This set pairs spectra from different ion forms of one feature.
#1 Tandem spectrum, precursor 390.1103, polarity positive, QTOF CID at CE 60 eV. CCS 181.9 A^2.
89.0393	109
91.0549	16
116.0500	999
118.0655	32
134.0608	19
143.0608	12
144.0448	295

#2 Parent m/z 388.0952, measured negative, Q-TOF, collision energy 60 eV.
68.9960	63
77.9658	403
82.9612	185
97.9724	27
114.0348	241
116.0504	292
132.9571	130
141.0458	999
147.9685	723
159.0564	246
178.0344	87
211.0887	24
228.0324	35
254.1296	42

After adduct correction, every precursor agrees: 389.1030 from 390.1103 as [M+H]+, 389.1025 from 388.0952 as [M-H]-.
1. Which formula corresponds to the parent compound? C16H18F3N3O3S
2. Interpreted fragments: from the [M-H]- precursor, 159.0564 C9H7N2O-; 147.9685 CHF3NO2S-; 141.0458 C9H5N2-; 116.0504 C8H6N-; 77.9658 NO2S-
3. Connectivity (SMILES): O=C(NCC1CCN(S(=O)(=O)C(F)(F)F)CC1)c1cccc2cc[nH]c12
4. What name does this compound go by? N-[(1-trifluoromethanesulfonylpiperidin-4-yl)methyl]-1H-indole-7-carboxamide
